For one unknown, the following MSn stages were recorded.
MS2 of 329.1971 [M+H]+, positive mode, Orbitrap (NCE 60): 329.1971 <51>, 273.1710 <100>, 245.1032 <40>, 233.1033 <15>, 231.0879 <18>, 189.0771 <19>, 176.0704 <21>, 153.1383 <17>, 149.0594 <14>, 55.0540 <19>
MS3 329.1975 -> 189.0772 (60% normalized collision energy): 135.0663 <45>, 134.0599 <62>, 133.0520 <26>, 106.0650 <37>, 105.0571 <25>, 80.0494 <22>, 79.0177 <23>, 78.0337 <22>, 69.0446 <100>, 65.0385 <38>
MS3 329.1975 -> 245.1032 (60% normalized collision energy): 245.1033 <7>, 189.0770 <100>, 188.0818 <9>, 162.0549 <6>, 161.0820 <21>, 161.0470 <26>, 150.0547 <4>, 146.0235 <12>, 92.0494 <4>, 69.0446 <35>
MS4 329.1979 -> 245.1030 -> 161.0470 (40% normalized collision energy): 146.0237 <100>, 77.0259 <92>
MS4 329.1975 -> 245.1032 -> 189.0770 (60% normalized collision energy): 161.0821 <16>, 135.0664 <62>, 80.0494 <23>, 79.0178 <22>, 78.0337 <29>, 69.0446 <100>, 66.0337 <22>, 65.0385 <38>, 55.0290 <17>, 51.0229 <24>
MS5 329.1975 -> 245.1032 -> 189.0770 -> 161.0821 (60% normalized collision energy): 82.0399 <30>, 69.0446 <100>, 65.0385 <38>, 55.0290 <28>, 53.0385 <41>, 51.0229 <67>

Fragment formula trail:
C18H25N4O2+ -(C9H16O)-> C9H9N4O+
C18H25N4O2+ -(C6H12)-> C12H13N4O2+ -(C3H4O)-> C9H9N4O+ -(CO)-> C8H9N4+
formula	C18H24N4O2
smiles	CC1CCN(c2nnc(-c3ccc4c(c3)OCCO4)n2C)CC1C
